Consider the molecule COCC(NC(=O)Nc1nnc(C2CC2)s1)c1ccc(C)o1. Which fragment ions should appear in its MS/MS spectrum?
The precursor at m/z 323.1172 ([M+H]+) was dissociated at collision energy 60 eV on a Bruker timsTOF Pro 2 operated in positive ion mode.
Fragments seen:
strong (>30%): 75.002 100.022 142.044 77.039 79.055 109.065 168.023 125.017
